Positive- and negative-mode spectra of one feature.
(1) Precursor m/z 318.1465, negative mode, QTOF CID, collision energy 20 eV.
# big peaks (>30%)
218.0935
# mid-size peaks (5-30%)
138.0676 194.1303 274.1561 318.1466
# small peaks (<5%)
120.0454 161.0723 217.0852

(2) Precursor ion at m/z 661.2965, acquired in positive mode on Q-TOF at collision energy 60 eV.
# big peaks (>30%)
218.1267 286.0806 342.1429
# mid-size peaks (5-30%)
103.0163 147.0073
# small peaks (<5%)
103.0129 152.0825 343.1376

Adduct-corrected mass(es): 319.1538 from 318.1465 as [M-H]-; 319.1536 from 661.2965 as [2M+Na]+.
{"formula": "C16H21N3O4", "fragments": "from the [M-H]- precursor, 274.1561 C15H20N3O2-, 218.0935 C11H12N3O2-, 194.1303 C10H16N3O-, 161.0723 C9H9N2O-, 138.0676 C6H8N3O-", "smiles": "n1(C(C)(C)C)nc(C(=O)N(C)Cc2ccc(C(=O)O)o2)cc1C"}
